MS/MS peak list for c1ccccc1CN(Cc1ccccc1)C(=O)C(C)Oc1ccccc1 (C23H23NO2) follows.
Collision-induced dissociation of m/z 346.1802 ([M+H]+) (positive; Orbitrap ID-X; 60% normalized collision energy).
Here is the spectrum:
91.054;1.00[C7H7+] 105.069;0.24[C8H9+] 106.065;0.16[C7H8N+] 166.077;0.03 121.064;0.03[C8H9O+] 65.038;0.02[C5H5+].
